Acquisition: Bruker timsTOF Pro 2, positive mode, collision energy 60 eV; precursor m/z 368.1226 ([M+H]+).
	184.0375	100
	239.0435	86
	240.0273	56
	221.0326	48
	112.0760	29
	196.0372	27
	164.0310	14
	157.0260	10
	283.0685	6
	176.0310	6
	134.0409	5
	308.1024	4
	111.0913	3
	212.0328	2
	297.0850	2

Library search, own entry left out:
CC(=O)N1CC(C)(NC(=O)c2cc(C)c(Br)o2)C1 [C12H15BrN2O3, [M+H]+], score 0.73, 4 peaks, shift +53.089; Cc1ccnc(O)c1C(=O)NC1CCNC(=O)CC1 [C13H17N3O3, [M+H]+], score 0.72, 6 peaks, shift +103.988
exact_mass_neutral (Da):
367.1144
What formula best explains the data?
C17H16F3N3O3
Note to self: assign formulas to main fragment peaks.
240.0273 C11H5F3NO2+; 239.0435 C11H6F3N2O+; 221.0326 C11H4F3N2+; 184.0375 C9H5F3N+; 112.0760 C6H10NO+
Moieties:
amide, lactam, benzene ring, pyridine, trifluoromethyl
Compound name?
3-(4-methyl-5-oxo-1,4-diazepane-1-carbonyl)-7-(trifluoromethyl)-1,2-dihydroquinolin-2-one
Candidate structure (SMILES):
CN1CCN(C(=O)c2cc3ccc(C(F)(F)F)cc3[nH]c2=O)CCC1=O
